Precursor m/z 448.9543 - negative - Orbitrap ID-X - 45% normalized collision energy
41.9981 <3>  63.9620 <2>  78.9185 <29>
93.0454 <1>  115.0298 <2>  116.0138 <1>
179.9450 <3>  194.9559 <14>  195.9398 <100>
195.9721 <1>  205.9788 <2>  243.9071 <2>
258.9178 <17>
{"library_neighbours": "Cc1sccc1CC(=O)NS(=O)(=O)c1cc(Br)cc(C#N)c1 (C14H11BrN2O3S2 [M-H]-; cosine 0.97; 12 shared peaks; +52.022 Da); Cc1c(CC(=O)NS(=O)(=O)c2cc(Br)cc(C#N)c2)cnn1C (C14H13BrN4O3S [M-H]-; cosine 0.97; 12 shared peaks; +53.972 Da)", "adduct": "[M-H]-", "formula": "C14H10BrF3N4O3S", "fragments": "258.9178 C7H4BrN2O2S-; 179.9450 C7H3BrN-; 78.9185 Br-", "groups": "amide, nitrile, sulfonamide, benzene ring, pyrazole, trifluoromethyl, aryl bromide", "smiles": "N#Cc1cc(Br)cc(S(=O)(=O)NC(=O)Cc2ccn(CC(F)(F)F)n2)c1"}
